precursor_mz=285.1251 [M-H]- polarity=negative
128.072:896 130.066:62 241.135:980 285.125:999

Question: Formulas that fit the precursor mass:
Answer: C7H20FN6O3P (+1.8 ppm), C16H18N2O3 (+2.2 ppm), C14H20F2N2S (+3.0 ppm), C10H19N6O2P (+5.8 ppm); 31 CHNOPSFCl formulas within 10 ppm
Question: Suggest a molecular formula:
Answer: C16H18N2O3
Question: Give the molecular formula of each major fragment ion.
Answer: 241.135 C15H17N2O-; 130.066 C9H8N-; 128.072 C6H10NO2-
Question: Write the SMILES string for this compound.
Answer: O=C(O)C1CCCN(C(=O)Cn2ccc3ccccc32)C1
Question: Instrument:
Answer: Bruker timsTOF Pro 2
Question: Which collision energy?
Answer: 20 eV
Question: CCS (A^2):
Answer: 169.8
